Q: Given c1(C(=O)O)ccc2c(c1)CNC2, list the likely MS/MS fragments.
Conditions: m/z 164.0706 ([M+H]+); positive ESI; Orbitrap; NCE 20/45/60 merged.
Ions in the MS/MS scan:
[77.038, 34],[91.054, 240],[93.070, 233],[95.049, 156],[119.049, 90],[135.044, 54],[164.071, 999]
